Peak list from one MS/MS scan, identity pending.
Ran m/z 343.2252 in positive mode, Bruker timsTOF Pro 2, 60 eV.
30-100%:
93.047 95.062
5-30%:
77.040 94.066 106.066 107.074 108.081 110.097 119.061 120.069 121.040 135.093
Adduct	[M+H]+
Formula	C18H26N6O
Smiles	Cc1cnc(C(=O)N(C)CC2CCCN(C)C2c2cnn(C)c2)cn1
